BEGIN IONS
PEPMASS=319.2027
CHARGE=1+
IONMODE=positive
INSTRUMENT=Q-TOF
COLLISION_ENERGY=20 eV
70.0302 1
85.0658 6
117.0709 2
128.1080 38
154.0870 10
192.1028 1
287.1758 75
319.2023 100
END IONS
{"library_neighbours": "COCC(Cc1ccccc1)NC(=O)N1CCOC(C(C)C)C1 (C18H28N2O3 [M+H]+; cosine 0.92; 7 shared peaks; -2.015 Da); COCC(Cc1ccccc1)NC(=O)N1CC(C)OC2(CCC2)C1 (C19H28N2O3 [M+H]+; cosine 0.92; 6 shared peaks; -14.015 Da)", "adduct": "[M+H]+", "formula": "C18H26N2O3", "rdbe": "7", "smiles": "COCC(Cc1ccccc1)NC(=O)N1CCOC2(CCC2)C1", "name": "N-(1-methoxy-3-phenylpropan-2-yl)-5-oxa-8-azaspiro[3.5]nonane-8-carboxamide"}
